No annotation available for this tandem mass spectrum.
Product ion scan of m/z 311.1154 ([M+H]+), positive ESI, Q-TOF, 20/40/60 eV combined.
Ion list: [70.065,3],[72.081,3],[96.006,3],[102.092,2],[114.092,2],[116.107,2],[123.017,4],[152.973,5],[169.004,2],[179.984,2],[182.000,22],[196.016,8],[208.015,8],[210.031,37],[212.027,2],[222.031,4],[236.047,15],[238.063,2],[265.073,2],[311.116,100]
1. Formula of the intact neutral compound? C11H17F3N4OS
2. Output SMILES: OCCCN1CCCN(c2nnc(C(F)(F)F)s2)CC1
